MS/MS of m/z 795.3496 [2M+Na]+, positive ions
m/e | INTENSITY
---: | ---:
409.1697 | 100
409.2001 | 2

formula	C22H24F2N2O2
fragments	409.1697 C22H24F2N2NaO2+
instrument	Bruker timsTOF Pro 2
collision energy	40 eV
ccs	268.9
